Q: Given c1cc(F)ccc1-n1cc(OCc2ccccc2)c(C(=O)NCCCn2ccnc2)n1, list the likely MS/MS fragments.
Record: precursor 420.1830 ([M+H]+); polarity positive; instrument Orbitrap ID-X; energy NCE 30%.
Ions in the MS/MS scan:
strong (>30%): 261.0906 262.0984 352.1451
medium (5-30%): 91.0540 205.0406
weak (<5%): 151.0427 159.0915 179.0927 241.0971 295.0875 420.1823
